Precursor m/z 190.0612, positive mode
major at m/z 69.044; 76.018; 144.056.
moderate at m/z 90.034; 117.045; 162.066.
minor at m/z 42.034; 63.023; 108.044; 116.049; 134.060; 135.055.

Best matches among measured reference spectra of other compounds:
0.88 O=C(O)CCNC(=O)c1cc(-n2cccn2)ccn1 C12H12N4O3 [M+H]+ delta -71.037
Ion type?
[M+H]+
Monoisotopic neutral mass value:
189.0538
What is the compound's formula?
C9H7N3O2
Which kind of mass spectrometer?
Orbitrap ID-X
Which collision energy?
NCE 60%
